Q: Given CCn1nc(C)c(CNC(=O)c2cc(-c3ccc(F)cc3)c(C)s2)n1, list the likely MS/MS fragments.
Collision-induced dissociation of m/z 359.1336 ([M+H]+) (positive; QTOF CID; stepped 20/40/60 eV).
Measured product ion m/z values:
s (above 30% of base peak): 124.0876	147.0610	219.0280
m (5-30%): 96.0564	146.0531
w (below 5%): 127.0550	191.0328
